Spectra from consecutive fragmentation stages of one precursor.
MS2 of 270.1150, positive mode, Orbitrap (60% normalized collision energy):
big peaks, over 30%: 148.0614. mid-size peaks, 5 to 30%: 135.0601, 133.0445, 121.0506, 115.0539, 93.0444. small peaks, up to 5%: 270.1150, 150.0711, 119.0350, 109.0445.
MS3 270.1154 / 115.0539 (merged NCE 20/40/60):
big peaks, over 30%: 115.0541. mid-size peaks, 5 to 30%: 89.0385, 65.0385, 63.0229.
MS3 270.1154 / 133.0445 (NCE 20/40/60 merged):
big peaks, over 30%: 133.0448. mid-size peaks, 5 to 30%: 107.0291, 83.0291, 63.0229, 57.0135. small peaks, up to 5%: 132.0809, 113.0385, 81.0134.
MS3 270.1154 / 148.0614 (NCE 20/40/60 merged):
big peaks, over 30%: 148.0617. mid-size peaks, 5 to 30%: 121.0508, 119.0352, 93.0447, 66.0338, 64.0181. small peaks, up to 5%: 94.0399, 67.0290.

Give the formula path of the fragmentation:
C14H13FN5+, minus C5H6FN5 gives C9H7+
C14H13FN5+, minus C5H7N5 gives C9H6F+
C14H13FN5+, minus C8H7F gives C6H6N5+
ADDUCT: [M+H]+
FORMULA: C14H12FN5
SMILES: Fc1cccc2c1CN(c1ncnc3[nH]ncc13)CC2
